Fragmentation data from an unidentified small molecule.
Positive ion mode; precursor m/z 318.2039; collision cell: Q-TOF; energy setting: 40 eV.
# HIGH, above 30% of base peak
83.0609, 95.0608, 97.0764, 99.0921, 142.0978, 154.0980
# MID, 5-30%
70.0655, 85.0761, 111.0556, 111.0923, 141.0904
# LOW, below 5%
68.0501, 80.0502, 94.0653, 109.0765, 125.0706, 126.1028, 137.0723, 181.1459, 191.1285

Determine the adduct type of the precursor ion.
[M+H]+
Q: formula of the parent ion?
C15H24N7O+
Which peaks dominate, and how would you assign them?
154.0980 C7H12N3O+, 95.0608 C5H7N2+, 83.0609 C4H7N2+
Deduce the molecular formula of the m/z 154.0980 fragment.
C7H12N3O+
If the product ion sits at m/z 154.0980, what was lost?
C8H12N4
From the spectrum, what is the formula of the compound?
C15H23N7O
What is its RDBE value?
8
Notes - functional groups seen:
tertiary amine, urea, piperazine, imidazole, pyrazole
Predicted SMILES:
C(=O)(NCc1c[nH]nc1C)N1CCN(C)C(c2nccn2C)C1
